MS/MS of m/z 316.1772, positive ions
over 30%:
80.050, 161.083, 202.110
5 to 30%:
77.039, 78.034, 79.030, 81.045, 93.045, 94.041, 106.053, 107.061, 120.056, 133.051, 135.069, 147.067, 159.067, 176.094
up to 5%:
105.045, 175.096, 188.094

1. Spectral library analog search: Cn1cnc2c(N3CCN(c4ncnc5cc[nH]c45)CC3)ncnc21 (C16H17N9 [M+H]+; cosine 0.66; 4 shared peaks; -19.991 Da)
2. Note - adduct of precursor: [M+H]+
3. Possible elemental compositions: C16H21N5O2 (+1.3 ppm), C15H25NO6 (+5.5 ppm), C12H27ClFN3O3 (-8.2 ppm), C9H26N5O5P (+8.8 ppm); 24 CHNOPSFCl formulas within 10 ppm
4. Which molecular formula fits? C16H21N5O2
5. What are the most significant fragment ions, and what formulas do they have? 202.110 C10H12N5+; 161.083 C8H9N4+; 80.050 C5H6N+
6. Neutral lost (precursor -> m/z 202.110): C6H10O2
7. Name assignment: (1R,3R)-3-({3-cyclopropyl-[1,2,4]triazolo[4,3-b]pyridazin-6-yl}amino)-7-oxaspiro[3.5]nonan-1-ol
8. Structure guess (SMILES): OC1CC(Nc2ccc3nnc(C4CC4)n3n2)C12CCOCC2
9. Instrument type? Bruker timsTOF Pro 2
10. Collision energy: 60 eV
11. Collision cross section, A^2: 177.7
